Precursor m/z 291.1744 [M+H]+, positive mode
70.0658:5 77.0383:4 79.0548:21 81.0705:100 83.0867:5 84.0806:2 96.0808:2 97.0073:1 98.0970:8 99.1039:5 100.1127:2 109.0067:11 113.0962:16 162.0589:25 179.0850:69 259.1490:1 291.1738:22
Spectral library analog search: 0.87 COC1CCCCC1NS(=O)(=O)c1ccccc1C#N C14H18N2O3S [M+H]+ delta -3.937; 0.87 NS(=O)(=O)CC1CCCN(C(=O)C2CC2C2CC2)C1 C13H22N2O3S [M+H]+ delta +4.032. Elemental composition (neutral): C13H26N2O3S. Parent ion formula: C13H27N2O3S+. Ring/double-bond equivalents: 2. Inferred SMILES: COC1CCC(NS(=O)(=O)N2CCCCCC2)CC1. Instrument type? Bruker timsTOF Pro 2. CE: stepped 20/40/60 eV. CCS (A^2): 168.9.
